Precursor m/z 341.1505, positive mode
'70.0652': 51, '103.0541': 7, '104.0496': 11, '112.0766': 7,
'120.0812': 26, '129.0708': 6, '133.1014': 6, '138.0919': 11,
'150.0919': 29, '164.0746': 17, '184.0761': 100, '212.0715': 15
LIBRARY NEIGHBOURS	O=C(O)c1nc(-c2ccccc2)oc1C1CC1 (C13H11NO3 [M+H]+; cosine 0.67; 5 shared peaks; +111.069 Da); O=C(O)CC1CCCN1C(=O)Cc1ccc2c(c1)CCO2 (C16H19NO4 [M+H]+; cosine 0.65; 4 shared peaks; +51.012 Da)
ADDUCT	[M+H]+
NEUTRAL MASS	340.1423
CANDIDATE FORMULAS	C16H21FN2O5 (-0.7 ppm), C19H20N2O4 (+2.7 ppm), C16H24ClF3O2 (+4.5 ppm), C19H23ClF2O (+7.9 ppm); 63 CHNOPSFCl formulas within 10 ppm
FORMULA	C19H20N2O4
DIAGNOSTIC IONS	70.0652 = pyrrolinium (proline/pyrrolidine immonium)
RDBE	11
GROUPS	ester; amide; benzene ring; pyrrolidine
SMILES	CC(=O)N1CCC(OC(=O)c2nc(-c3ccccc3)oc2C2CC2)C1
INSTRUMENT	Bruker timsTOF Pro 2
COLLISION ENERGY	40 eV
CCS	177.6
